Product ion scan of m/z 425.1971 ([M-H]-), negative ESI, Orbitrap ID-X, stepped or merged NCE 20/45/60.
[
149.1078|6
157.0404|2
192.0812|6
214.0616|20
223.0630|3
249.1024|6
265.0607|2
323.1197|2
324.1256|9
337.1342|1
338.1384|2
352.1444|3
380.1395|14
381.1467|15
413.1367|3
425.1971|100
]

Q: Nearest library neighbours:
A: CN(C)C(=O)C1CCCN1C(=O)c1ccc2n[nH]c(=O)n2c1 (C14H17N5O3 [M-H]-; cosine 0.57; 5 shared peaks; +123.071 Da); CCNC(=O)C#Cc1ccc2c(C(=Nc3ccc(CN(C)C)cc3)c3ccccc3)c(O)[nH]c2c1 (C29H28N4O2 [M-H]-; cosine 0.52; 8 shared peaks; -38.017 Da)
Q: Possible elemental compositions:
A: C25H30O6 (+0.3 ppm), C22H31FO7 (-2.4 ppm), C26H26N4O2 (-2.8 ppm), C18H33ClF2N4OS (+2.8 ppm); 58 CHNOPSFCl formulas within 5 ppm
Q: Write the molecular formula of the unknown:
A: C26H26N4O2
Q: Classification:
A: Indolecarboxylic acids and derivatives
Q: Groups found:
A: amide; tertiary amine; benzene ring; indole
Q: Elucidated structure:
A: CNC(=O)c1ccc2c(C(=Nc3cccc(CN(C)C)c3)c3ccccc3)c(O)[nH]c2c1
Q: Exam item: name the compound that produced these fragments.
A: MEK inhibitor
